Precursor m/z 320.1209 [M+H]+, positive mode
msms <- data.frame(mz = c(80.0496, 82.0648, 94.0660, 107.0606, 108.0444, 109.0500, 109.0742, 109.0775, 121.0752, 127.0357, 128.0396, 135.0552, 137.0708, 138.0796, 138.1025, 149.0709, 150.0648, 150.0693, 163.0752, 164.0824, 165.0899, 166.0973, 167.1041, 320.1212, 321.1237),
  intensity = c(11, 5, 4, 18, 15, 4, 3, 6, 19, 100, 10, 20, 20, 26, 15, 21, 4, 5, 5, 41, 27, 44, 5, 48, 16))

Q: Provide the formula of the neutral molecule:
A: C16H15F2N3O2
Q: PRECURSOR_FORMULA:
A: C16H16F2N3O2+
Q: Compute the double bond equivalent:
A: 10
Q: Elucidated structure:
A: c1(=O)cc2c(nn1C)CCN(C(=O)Cc1cccc(F)c1F)C2
Q: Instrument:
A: Bruker timsTOF Pro 2
Q: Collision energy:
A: 40 eV
Q: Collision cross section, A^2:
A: 164.5
